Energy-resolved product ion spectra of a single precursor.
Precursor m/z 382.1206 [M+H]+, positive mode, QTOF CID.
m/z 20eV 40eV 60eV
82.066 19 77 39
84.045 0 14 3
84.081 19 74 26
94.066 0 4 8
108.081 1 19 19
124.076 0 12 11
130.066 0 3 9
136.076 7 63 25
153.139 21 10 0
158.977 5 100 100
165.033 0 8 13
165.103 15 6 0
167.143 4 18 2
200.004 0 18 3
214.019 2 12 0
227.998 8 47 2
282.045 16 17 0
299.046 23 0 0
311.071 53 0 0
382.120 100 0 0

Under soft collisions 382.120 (C17H22Cl2N5O+) leads; under hard collisions 158.977 (C7H5Cl2+) leads.
FORMULA	C17H21Cl2N5O
SMILES	Cc1c(C(=O)N(C)Cc2ccc(Cl)c(Cl)c2)nnn1C1CCNCC1
NAME	N-[(3,4-dichlorophenyl)methyl]-N,5-dimethyl-1-(piperidin-4-yl)-1H-1,2,3-triazole-4-carboxamide
